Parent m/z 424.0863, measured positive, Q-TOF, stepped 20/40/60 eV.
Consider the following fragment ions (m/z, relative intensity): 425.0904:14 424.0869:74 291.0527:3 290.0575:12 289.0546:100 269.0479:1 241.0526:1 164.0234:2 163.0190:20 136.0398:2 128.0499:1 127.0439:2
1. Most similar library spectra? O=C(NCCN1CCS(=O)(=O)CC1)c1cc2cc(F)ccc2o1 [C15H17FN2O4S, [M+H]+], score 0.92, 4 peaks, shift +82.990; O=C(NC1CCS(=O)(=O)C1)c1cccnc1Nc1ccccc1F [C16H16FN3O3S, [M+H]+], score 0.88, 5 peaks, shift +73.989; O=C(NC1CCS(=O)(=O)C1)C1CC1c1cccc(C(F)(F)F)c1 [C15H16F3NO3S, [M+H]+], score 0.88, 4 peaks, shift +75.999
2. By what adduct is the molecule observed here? [M+H]+
3. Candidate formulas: C22H15ClFN3O3 (+1.0 ppm), C16H15F5N3O3P (+4.5 ppm), C14H20Cl2FN7OS (-4.9 ppm), C12H18F4N3O7P (-6.7 ppm), C17H11FN9O2P (+7.8 ppm); 245 CHNOPSFCl formulas within 10 ppm
4. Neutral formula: C22H15ClFN3O3
5. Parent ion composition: C22H16ClFN3O3+
6. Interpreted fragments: 289.0546 C15H11ClFN2O+
7. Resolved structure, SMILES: Cc1ccc(C(=O)Nc2ccc(Oc3ccnc4cc(Cl)ccc34)c(F)c2)c(=O)[nH]1
